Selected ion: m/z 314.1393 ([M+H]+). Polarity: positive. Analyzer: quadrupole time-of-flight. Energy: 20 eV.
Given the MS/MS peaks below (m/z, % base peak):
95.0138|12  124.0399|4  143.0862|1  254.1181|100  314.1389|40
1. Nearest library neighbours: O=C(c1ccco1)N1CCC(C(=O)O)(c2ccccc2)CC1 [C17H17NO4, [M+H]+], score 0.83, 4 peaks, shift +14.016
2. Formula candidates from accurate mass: C18H19NO4 (+2.0 ppm), C16H24FNS2 (-4.5 ppm), C12H28NO2PS2 (+6.8 ppm), C8H21Cl2N9 (+7.4 ppm), C13H17F2N5O2 (-9.6 ppm); 37 CHNOPSFCl formulas within 10 ppm
3. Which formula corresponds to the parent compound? C18H19NO4
4. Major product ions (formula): 254.1181 C16H16NO2+, 124.0399 C6H6NO2+, 95.0138 C5H3O2+
5. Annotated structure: COC(=O)C1(c2ccccc2)CCN(C(=O)c2ccoc2)CC1
